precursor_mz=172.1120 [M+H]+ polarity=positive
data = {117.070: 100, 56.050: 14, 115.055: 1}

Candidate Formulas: C12H13N (-0.4 ppm)
Formula: C12H13N
Fragments: 117.070 C9H9+, 56.050 C3H6N+
Class: Benzenoids > Indanes
Smiles: C#CCNC1CCc2ccccc21
Name: rasagiline
Instrument: Orbitrap ID-X
Collision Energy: 20% (normalized)
